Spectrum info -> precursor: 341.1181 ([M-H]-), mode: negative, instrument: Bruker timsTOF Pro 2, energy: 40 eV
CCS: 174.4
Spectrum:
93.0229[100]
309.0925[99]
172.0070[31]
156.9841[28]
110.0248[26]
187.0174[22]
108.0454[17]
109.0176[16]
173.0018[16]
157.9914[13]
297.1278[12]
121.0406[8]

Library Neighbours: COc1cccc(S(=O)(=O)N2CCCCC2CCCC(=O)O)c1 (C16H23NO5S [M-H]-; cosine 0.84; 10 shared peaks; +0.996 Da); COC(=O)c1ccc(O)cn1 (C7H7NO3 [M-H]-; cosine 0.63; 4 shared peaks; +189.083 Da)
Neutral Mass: 342.1249
Formula: C15H22N2O5S
Smiles: C1CCN(S(=O)(=O)c2cncc(OC)c2)C(CCCC(=O)O)C1
